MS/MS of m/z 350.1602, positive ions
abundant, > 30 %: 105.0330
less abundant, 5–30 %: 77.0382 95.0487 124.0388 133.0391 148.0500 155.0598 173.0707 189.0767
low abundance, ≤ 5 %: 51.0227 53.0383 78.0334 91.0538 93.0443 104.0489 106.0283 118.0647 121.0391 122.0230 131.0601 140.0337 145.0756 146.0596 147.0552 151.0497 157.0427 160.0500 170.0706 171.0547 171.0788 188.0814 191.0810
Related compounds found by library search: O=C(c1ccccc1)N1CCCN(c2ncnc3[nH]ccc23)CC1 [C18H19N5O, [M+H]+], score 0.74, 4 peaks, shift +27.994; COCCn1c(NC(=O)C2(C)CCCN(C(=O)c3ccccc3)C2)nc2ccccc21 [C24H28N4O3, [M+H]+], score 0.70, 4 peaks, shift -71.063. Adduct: [M+H]+. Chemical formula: C19H19N5O2. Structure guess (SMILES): Cc1noc(-c2cccnc2N2CCC(NC(=O)c3ccccc3)C2)n1. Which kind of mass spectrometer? Orbitrap ID-X. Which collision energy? 60% (normalized).
